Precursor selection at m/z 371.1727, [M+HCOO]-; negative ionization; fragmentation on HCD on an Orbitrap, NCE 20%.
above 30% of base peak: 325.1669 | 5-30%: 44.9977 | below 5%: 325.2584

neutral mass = 326.1743
precursor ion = C19H23N4O4-
fragments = 325.1669 C18H21N4O2-
neutral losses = CH2O2 (formic acid from the adduct) to 325.1669
formula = C18H22N4O2
rdbe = 10
groups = amide, benzene ring, piperidine, pyrazole
smiles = Cc1cc(C(=O)N2CCC(NC(=O)c3ccccc3C)CC2)n[nH]1
